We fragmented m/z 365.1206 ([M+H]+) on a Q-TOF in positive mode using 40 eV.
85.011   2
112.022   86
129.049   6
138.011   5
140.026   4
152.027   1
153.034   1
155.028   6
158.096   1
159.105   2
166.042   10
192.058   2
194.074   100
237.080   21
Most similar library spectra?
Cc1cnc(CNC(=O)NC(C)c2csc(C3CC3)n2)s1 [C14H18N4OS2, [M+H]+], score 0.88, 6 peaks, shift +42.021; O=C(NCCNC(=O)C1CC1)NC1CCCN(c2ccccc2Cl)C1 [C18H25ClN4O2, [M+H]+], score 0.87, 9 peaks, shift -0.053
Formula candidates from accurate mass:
C17H21ClN4OS (+2.4 ppm), C13H20F4O7 (-3.3 ppm), C19H22Cl2N2O (+6.6 ppm), C18H22ClN2O2P (+7.1 ppm); 121 CHNOPSFCl formulas within 10 ppm
Molecular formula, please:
C17H21ClN4OS
Fragment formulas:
237.080 C12H14ClN2O+, 194.074 C11H13ClN+, 166.042 C9H9ClN+, 155.028 C6H7N2OS+, 112.022 C5H6NS+
What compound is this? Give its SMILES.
Cc1cnc(CNC(=O)NC2CCCN(c3ccccc3Cl)C2)s1
